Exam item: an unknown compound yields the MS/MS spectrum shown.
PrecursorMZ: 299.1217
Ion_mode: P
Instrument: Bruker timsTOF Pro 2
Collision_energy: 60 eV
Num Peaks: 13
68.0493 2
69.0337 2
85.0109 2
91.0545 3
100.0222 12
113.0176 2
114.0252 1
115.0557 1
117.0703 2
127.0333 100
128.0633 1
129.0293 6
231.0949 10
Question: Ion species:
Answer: [M+H]+
Question: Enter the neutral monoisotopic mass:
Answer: 298.1140
Question: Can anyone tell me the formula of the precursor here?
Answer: C17H19N2OS+
Question: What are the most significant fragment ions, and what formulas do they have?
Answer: 231.0949 C13H15N2S+; 127.0333 C5H7N2S+; 91.0545 C7H7+
Question: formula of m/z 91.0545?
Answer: C7H7+
Question: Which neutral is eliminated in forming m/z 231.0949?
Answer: C4H4O
Question: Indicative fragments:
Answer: 91.0545 = benzyl/tropylium
Question: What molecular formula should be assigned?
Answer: C17H18N2OS
Question: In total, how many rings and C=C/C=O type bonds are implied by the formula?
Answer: 10
Question: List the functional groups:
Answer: amide, benzene ring, thiazole
Question: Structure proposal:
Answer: n1c(NC(=O)C2CC2)sc2c1CCC(c1ccccc1)C2
